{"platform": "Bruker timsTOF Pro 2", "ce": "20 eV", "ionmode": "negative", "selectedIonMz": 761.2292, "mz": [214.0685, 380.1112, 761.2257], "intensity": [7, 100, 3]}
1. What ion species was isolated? [2M-H]-
2. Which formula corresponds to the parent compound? C19H18F3NO4
3. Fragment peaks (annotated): 380.1112 C19H17F3NO4-; 214.0685 C10H10F2NO2-
4. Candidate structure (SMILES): COc1ccc(CC(=O)N(CCC(=O)O)Cc2ccc(F)c(F)c2)cc1F
5. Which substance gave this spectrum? 3-{N-[(3,4-difluorophenyl)methyl]-2-(3-fluoro-4-methoxyphenyl)acetamido}propanoic acid
